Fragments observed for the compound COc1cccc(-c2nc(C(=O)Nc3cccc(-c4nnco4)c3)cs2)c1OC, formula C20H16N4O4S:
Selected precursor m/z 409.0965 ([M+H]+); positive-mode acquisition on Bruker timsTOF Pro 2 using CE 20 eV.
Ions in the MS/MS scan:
strong (>30%): 248.0379 [C12H10NO3S+] 409.0975 [C20H17N4O4S+]
medium (5-30%): 250.0352
weak (<5%): 266.0480
